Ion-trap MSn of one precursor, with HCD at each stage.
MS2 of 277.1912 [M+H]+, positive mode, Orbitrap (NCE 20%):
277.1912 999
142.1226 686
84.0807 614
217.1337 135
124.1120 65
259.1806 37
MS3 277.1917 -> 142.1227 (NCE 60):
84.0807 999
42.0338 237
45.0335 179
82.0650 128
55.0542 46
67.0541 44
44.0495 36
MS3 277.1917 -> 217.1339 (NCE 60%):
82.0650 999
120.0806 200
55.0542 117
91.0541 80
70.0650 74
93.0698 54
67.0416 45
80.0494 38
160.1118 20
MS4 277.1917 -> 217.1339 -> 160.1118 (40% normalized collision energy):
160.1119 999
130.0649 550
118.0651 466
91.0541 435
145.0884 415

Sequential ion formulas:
C16H25N2O2+ -(C8H9NO)-> C8H16NO+
C16H25N2O2+ -(C3H8O)-> C13H17N2O+ -(C2H3NO)-> C11H14N+
Top-ranked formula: C16H24N2O2
Propose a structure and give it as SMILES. N(C(=O)CN1CCCC1CC(C)O)c1ccccc1C
